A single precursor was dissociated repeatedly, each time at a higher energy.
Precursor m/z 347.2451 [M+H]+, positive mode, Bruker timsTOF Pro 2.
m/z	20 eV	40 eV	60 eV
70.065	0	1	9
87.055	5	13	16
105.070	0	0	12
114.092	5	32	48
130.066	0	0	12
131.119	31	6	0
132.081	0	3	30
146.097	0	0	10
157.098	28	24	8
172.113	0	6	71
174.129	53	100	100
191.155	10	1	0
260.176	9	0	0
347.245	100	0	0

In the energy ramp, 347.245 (C19H31N4O2+) starts as the base peak and 174.129 (C12H16N+) ends as it.
fragments: 191.155 C12H19N2+; 174.129 C12H16N+; 172.113 C12H14N+; 157.098 C7H13N2O2+; 146.097 C10H12N+; 132.081 C9H10N+; 131.119 C6H15N2O+; 130.066 C9H8N+
formula: C19H30N4O2
smiles: CC(NC(=O)NCCN1CCOCC1)c1cccc(N2CCCC2)c1
